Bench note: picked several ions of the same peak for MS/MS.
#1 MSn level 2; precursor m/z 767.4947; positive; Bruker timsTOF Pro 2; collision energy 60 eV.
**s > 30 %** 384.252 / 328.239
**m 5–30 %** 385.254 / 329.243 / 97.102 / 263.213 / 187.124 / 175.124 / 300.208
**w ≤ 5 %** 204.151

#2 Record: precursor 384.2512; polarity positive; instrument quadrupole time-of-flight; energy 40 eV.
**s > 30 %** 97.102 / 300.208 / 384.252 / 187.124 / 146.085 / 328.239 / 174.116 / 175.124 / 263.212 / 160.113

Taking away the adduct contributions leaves 383.2437 from 767.4947 as [2M+H]+; 383.2439 from 384.2512 as [M+H]+.
Formula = C20H29N7O
Fragments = from the [2M+H]+ precursor, 384.252 C20H30N7O+; 263.213 C16H27N2O+; 187.124 C12H15N2+; 97.102 C7H13+
Smiles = CC(C)(C(=O)NCC12CCCC1CN(c1ccc3nnnn3n1)C2)C1CCC1
